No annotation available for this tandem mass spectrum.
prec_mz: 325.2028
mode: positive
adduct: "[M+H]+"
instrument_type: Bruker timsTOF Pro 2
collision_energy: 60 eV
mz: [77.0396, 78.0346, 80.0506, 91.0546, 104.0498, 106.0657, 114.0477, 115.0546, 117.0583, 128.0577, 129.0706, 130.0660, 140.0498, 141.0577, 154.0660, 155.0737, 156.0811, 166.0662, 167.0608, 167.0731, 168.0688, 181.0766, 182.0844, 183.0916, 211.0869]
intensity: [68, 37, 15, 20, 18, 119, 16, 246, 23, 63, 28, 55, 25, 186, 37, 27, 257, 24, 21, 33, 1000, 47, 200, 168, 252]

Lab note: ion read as [M+H]+, so M = 325.2028 - 1.0073 = 324.1955 Da.
Considering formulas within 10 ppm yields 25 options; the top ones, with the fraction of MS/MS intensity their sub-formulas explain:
C19H24N4O +1.6 ppm, 98%
C11H28N6O3S +3.6 ppm, 59%
C12H21FN10 +6.3 ppm, 87%
Preferred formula C19H24N4O -- +1.6 ppm, RDBE 10, strongest fragment support.
Product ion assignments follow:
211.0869 C13H11N2O+, loss of C6H14N2
183.0916 C12H11N2+, loss of C7H14N2O
182.0844 C12H10N2+, loss of C7H15N2O
168.0688 C11H8N2+, loss of C8H17N2O
106.0657 C7H8N+, loss of C12H17N3O
In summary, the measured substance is CN1CCC(NC(=O)c2ccc(N(C)c3ccccc3)nc2)CC1, of composition C19H24N4O.
